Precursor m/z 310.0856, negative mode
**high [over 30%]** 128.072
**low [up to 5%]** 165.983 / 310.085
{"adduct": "[M-H]-", "formula": "C15H18ClNO4", "smiles": "Clc1ccc(OC)c(CC(=O)N2CCCCC2C(=O)O)c1", "instrument": "Bruker timsTOF Pro 2", "collision_energy": "20/40/60 eV combined", "ccs": "172.4"}
